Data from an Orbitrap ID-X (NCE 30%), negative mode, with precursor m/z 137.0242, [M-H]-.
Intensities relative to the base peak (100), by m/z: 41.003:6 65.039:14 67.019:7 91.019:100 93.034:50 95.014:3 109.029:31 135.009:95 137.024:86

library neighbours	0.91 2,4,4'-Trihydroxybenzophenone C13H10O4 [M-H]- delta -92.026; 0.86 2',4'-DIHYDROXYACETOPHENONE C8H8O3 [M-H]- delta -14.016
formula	C7H6O3
class	Organic oxygen compounds > Organooxygen compounds > Carbonyl compounds
np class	Shikimates and Phenylpropanoids; Phenolic acids (C6-C1)
smiles	O=Cc1ccc(O)cc1O
name	2,4-DIHYDROXYBENZALDEHYDE
reported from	Morus macroura, Morus alba, among others
